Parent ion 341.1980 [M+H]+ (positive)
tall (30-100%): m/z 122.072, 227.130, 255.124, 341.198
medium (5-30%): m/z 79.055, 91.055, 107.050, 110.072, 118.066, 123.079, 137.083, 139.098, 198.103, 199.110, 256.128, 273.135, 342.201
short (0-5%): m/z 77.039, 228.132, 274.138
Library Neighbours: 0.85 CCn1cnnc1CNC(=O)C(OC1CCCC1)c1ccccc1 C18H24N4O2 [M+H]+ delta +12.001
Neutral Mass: 340.1899
Candidate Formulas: C10H26FN8O2P (+2.0 ppm), C19H24N4O2 (+2.3 ppm), C17H29N2O3P (-2.5 ppm), C14H22F2N8 (-8.3 ppm), C17H34Cl2O2 (-8.4 ppm); 37 CHNOPSFCl formulas within 10 ppm
Formula: C19H24N4O2
Smiles: O=C(NCc1nnc2n1CCC2)C(OC1CCCC1)c1ccccc1
Instrument: Bruker timsTOF Pro 2
Collision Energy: stepped 20/40/60 eV
Ccs: 188.4
